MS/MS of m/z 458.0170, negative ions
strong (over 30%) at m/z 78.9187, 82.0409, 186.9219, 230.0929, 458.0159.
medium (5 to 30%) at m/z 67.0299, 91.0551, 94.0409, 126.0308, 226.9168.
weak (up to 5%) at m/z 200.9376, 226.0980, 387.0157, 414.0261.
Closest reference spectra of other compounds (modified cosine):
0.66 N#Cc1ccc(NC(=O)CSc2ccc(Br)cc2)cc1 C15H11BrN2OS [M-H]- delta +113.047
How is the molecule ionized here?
[M-H]-
Empirical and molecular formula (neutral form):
C20H18BrN3O3S
Which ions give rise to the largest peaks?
230.0929 C12H12N3O2-; 186.9219 C6H4BrS-; 94.0409 C4H4N3-; 82.0409 C3H4N3-; 78.9187 Br-
What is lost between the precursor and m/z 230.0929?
C8H5BrOS
Do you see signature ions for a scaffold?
78.9187 = bromide
Note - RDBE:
13
Which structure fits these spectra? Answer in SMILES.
O=C(CSc1ccc(Br)cc1)Nc1cn(CCc2ccccc2)nc1C(=O)O
Instrument:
Orbitrap ID-X, MSn scans merged into one pseudo-MS2
Collision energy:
NCE 20/30/40/60 merged
